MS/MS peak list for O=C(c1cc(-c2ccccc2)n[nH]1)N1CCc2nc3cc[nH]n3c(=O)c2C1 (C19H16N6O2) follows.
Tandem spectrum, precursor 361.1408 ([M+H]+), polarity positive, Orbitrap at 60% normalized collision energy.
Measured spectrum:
#m/z | Relative | label
53.038 | 5 | 
67.029 | 10 | C3H3N2+
80.049 | 35 | 
81.033 | 6 | 
81.057 | 11 | 
91.054 | 4 | 
116.049 | 5 | 
117.057 | 3 | 
118.065 | 6 | 
119.060 | 20 | 
120.055 | 6 | C6H6N3+
132.055 | 2 | C7H6N3+
146.071 | 82 | C8H8N3+
147.055 | 3 | C8H7N2O+
162.066 | 22 | C8H8N3O+
165.066 | 7 | 
171.055 | 11 | C10H7N2O+
174.066 | 57 | C9H8N3O+
189.066 | 100 | 
191.092 | 4 | C9H11N4O+
